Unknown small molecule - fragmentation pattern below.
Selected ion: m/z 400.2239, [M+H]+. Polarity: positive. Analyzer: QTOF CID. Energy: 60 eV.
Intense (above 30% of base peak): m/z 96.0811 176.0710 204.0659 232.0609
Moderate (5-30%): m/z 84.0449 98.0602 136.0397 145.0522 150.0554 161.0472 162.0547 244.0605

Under [M+H]+, neutral M equals 400.2239 - 1.0073 = 399.2166 Da.
For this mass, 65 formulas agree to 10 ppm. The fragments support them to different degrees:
C15H29N9O2S +0.3 ppm, 100%
C22H29N3O4 +2.0 ppm, 100%
C17H30ClN7O2 +4.2 ppm, 100%
C16H30N7O3P +4.6 ppm, 100%
C15H26FN9O3 +5.9 ppm, 88%
Tie-break: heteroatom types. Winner C22H29N3O4 (+2.0 ppm, RDBE 10); runner-up C15H29N9O2S needs more element kinds.
Taking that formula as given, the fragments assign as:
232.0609 C12H10NO4+, loss of C10H20N2
204.0659 C11H10NO3+, loss of C11H20N2O
176.0710 C10H10NO2+, loss of C12H20N2O2
98.0602 C5H8NO+, loss of C17H22N2O3
96.0811 C6H10N+, loss of C16H20N2O4
Formula C22H29N3O4 - structure COc1ccc(C(=O)N2CCCC2)cc1NC(=O)C1CC(=O)N(C2CCCC2)C1.
